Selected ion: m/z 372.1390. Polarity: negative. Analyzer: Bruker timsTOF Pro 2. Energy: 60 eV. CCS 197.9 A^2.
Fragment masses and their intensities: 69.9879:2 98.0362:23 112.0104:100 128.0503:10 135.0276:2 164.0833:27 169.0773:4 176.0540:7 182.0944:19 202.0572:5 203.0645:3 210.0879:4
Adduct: [M-H]-
Neutral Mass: 373.1460
Formula: C19H23N3O3S
Rdbe: 10
Smiles: Cc1nc(NC(=O)CN2CCCCC(O)C2=O)sc1Cc1ccccc1
Name: N-(5-benzyl-4-methyl-1,3-thiazol-2-yl)-2-(3-hydroxy-2-oxoazepan-1-yl)acetamide
